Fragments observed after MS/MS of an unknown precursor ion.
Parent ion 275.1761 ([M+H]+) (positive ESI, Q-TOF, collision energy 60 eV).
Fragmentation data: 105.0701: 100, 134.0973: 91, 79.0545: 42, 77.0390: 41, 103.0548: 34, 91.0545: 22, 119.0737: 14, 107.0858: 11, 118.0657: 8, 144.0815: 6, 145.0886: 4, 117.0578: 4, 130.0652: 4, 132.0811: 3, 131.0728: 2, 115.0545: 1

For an [M+H]+ ion, the uncharged species has mass 275.1761 - 1.0073 = 274.1688 Da.
For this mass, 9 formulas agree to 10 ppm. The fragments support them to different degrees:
C9H22N8S 0.0 ppm, 83%
C16H22N2O2 +2.5 ppm, 100%
C9H19FN8O +8.2 ppm, 87%
Note: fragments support C16H22N2O2 best. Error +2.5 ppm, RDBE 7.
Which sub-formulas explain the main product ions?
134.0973 C9H12N+, loss of C7H11NO2
119.0737 C8H9N+, loss of C8H14NO2
107.0858 C8H11+, loss of C8H12N2O2
105.0701 C8H9+, loss of C8H14N2O2
103.0548 C8H7+, loss of C8H16N2O2
91.0545 C7H7+, loss of C9H16N2O2
77.0390 C6H5+, loss of C10H18N2O2; phenyl
Substructure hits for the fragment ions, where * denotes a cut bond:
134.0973 *CN(*)c1cccc(C)c1C
119.0737 *N(*)c1cccc(C)c1C
107.0858 *c1cccc(C)c1C
105.0701 *c1cccc(C)c1C
The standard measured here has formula C16H22N2O2 and structure C1(C(=O)NC(C)C)CC(=O)N(c2cccc(C)c2C)C1.
